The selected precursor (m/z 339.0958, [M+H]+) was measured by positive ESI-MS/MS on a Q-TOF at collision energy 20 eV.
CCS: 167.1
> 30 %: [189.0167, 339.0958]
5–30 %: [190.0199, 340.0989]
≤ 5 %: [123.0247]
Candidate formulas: C11H16F6N2OS (-0.7 ppm), C16H13F3N2O3 (+2.1 ppm), C14H21F2O3PS (-9.4 ppm); 99 CHNOPSFCl formulas within 10 ppm
Formula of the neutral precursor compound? C16H13F3N2O3
Which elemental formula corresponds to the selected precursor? C16H14F3N2O3+
Top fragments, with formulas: 189.0167 C8H4F3O2+
Functional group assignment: amide, benzene ring, pyridine, trifluoromethyl
Predicted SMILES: CC1CN(C(=O)c2ccccc2OC(F)(F)F)c2cccnc2O1
